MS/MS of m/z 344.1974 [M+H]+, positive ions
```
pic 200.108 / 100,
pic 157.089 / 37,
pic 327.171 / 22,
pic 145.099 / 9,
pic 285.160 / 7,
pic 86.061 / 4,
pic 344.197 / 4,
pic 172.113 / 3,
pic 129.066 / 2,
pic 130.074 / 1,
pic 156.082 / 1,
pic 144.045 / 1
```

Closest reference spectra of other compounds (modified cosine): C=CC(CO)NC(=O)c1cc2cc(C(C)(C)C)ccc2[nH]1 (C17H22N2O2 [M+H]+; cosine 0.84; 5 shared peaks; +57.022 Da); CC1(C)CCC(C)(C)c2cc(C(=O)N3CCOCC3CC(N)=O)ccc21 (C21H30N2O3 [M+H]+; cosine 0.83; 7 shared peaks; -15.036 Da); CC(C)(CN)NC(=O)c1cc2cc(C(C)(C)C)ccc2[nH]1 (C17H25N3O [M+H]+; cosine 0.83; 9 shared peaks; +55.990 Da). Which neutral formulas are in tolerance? C19H25N3O3 (+1.5 ppm), C16H26FN3O4 (-1.8 ppm), C13H27F2N3O5 (-5.1 ppm), C12H30FN5OS2 (+7.4 ppm); 39 CHNOPSFCl formulas within 10 ppm. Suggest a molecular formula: C19H25N3O3. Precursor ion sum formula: C19H26N3O3+. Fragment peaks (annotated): 327.171 C19H23N2O3+, 285.160 C17H21N2O2+, 200.108 C13H14NO+, 157.089 C11H11N+, 145.099 C6H13N2O2+, 86.061 C4H8NO+. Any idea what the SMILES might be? CC(C)(C)c1ccc2[nH]c(C(=O)N3CCOCC3CC(N)=O)cc2c1. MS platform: Bruker timsTOF Pro 2. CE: 20/40/60 eV combined. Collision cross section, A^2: 192.3.
